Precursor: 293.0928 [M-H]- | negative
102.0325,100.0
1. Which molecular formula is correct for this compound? C17H14N2O3
2. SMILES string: CC(NC(=O)c1cccc(C#N)c1)(C(=O)O)c1ccccc1
3. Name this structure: 2-[(3-cyanophenyl)formamido]-2-phenylpropanoic acid
4. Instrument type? Bruker timsTOF Pro 2
5. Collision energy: 60 eV
6. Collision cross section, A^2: 260.1
